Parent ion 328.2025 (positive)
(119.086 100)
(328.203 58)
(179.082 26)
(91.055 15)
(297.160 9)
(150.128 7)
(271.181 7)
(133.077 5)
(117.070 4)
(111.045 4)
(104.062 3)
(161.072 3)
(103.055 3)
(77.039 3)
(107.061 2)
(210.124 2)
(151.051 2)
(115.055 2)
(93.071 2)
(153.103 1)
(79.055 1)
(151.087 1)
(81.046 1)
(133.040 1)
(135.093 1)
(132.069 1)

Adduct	[M+H]+
Neutral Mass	327.1947
Formula	C19H25N3O2
Fragments	297.160 C18H21N2O2+; 179.082 C9H11N2O2+; 150.128 C10H16N+; 119.086 C9H11+; 91.055 C7H7+
Smiles	Cc1ccc(CN(C)C(=O)C2CCCOC2c2ncc[nH]2)cc1C
Instrument	Bruker timsTOF Pro 2
Collision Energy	stepped 20/40/60 eV
Ccs	177.7
